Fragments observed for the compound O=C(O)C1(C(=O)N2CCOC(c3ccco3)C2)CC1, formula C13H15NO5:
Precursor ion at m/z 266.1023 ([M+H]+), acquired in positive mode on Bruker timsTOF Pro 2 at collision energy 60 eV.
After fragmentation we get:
<77.039, 0.411>; <80.050, 1.000>; <91.056, 0.236>;
<92.051, 0.199>; <93.058, 0.740>; <94.066, 0.581>;
<95.014, 0.781>; <95.050, 0.230>; <106.066, 0.234>;
<109.053, 0.869>; <113.025, 0.226>; <122.060, 0.245>
